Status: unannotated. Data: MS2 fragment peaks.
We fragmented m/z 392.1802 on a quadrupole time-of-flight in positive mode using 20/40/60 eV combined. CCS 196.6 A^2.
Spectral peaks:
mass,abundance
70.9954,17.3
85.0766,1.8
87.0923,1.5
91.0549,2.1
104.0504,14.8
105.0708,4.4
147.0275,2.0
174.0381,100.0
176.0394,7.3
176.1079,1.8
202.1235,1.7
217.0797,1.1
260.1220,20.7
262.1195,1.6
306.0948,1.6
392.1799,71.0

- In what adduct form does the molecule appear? [M+H]+
- Based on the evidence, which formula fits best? C23H25N3OS
- Propose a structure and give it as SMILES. O=C(CCc1ccccc1)N1CCN(Cc2csc(-c3ccccc3)n2)CC1
